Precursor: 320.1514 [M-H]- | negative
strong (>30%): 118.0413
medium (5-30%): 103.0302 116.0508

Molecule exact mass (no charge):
321.1590
Give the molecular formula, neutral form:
C18H19N5O
What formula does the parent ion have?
C18H18N5O-
Interpreted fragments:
118.0413 C6H4N3-; 116.0508 C8H6N-; 103.0302 C6H3N2-
SMILES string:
CCN1C(=O)CC(CNc2ccncc2C#N)C1c1cccnc1
Which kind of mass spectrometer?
Bruker timsTOF Pro 2
Energy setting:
60 eV
Collision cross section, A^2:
176.8
